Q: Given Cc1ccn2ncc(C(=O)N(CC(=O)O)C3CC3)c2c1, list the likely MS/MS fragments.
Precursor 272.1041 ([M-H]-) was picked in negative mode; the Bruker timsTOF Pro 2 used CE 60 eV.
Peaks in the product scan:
103.042 24
103.054 71
115.030 35 C7H3N2-
116.049 32 C8H6N-
128.037 135
129.045 999 C8H5N2-
131.061 774 C8H7N2-
132.045 67
171.057 83 C10H7N2O-
